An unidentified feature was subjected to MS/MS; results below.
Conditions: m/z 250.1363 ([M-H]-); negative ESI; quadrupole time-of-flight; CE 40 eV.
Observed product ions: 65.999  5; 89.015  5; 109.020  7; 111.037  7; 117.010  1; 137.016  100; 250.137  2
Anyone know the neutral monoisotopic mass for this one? 251.1434
Ion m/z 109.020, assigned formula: C5H2FN2-
Based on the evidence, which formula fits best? C13H18FN3O
Report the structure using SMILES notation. CC1CCCCN(C(=O)Nc2ccc(F)nc2)C1
Any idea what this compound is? N-(6-fluoropyridin-3-yl)-3-methylazepane-1-carboxamide
